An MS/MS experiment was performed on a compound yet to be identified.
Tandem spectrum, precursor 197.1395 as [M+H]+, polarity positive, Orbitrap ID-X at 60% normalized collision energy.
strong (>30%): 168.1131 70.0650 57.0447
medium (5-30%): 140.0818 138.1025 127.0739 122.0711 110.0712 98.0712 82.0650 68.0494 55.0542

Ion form [M+H]+; neutral M computed as 197.1395 - 1.0073 = 196.1322.
Result: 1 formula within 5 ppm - C9H16N4O, -1.0 ppm, RDBE 4.
So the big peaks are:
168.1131 C8H14N3O+, loss of CH3N
138.1025 C7H12N3+, loss of C2H5NO
122.0711 C6H8N3+, loss of C3H9NO
82.0650 C5H8N+, loss of C4H9N3O
70.0650 C4H8N+, loss of C5H9N3O
The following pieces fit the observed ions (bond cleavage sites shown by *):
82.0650 *C1CCCNC1
70.0650 *CCCNC*
The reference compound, Cn1c(CO)nnc1C1CCCNC1, has the formula C9H16N4O.
